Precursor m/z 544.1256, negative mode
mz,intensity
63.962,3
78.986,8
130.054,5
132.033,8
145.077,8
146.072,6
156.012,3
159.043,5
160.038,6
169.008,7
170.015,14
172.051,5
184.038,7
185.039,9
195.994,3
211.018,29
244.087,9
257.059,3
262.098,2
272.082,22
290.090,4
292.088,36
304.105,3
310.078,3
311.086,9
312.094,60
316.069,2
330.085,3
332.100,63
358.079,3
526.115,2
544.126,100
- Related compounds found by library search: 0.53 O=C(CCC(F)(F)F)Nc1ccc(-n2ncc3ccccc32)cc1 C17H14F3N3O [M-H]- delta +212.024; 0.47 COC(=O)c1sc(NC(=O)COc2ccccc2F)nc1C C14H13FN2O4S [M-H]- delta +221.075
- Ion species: [M-H]-
- Which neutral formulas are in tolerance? C29H23NO10 (+1.2 ppm), C12H26F6N5O10P (+1.3 ppm), C25H22F3N5O4S (-2.9 ppm), C18H23N7O13 (-4.6 ppm); 287 CHNOPSFCl formulas within 5 ppm
- Composition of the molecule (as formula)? C25H22F3N5O4S
- Fragment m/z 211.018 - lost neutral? C17H14F3N3O
- Any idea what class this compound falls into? Organoheterocyclic compounds > Pyridines and derivatives > Pyrazolylpyridines
- What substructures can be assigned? amide; sulfone; benzene ring; pyridine; pyrazole; trifluoromethyl
- Annotated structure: Cc1c(-c2ccnn2C)cc(C(=O)NCc2ccc(S(C)(=O)=O)cn2)c(=O)n1-c1cccc(C(F)(F)F)c1
- Instrument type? Orbitrap ID-X, MSn scans merged into one pseudo-MS2
- Collision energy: merged NCE 20/40/45/60
